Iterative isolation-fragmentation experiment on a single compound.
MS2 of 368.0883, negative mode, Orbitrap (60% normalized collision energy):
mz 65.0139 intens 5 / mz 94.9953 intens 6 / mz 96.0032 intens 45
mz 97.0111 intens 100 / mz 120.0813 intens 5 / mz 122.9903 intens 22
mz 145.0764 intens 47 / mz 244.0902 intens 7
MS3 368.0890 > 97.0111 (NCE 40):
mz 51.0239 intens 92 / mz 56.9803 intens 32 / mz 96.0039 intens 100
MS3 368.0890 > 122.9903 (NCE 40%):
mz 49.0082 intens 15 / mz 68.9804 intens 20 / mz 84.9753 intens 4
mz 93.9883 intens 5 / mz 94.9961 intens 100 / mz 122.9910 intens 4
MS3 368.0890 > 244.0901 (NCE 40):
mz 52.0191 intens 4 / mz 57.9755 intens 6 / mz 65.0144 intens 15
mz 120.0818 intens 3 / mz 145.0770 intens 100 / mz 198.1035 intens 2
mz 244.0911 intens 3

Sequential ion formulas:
C19H18N3OS2- -(C14H13N3OS)-> C5H5S-
C19H18N3OS2- -(C13H15N3S)-> C6H3OS-
C19H18N3OS2- -(C6H4OS)-> C13H14N3S-
1. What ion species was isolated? [M-H]-
2. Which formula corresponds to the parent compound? C19H19N3OS2
3. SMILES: Cc1cccc(-n2nc3c(c2NC(=O)Cc2cccs2)CSC3)c1C
